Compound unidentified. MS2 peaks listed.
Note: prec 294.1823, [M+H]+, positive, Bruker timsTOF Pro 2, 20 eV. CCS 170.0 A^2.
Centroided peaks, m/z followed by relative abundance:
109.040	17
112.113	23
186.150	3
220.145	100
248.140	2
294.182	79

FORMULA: C15H23N3O3
SMILES: CCOC(=O)C1(C(C)C)CCN(C(=O)c2cc(C)n[nH]2)C1
